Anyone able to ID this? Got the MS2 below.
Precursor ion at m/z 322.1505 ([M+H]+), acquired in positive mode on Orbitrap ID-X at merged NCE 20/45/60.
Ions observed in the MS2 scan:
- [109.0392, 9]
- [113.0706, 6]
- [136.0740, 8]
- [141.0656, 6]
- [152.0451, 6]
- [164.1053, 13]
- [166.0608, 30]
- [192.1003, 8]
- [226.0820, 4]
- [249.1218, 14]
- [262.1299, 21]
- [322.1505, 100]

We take [M+H]+, so the intact neutral weighs 322.1505 - 1.0073 = 321.1432 Da.
Of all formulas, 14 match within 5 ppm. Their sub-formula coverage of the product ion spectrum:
C12H21F2N5OS -0.8 ppm, 67%
C9H20ClN9O2 +1.2 ppm, 72%
C14H19N5O4 -1.5 ppm, 100%
C14H22ClF2N3O +4.0 ppm, 41%
C13H22F2N3O2P +4.5 ppm, 73%
Result: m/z 136.0740 explained (C6H8N4+, C14H19N5O4); not explained (C13H22F2N3O2P).
Best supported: C14H19N5O4, mass error -1.5 ppm, RDBE 8.
Major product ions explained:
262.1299 C12H16N5O2+, loss of C2H4O2
136.0740 C6H8N4+, loss of C8H12NO4
These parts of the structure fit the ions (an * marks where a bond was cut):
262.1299 *Cn1c(N2CCCC2)nc2c1c(=O)n(C)c(=O)n2C
Spectrum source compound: COC(=O)Cn1c(N2CCCC2)nc2c1c(=O)n(C)c(=O)n2C, C14H19N5O4.
